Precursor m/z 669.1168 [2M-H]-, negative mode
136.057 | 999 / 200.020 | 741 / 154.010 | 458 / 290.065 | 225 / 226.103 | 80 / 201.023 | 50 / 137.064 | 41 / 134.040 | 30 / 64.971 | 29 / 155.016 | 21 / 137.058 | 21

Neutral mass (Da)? 335.0628
Deduce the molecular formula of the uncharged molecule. C16H14FNO4S
Report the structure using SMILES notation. C1CN(S(=O)(=O)c2ccc(C)c(C(=O)O)c2)c2cc(F)ccc21
Instrument: Bruker timsTOF Pro 2
Which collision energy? 60 eV
CCS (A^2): 230.8
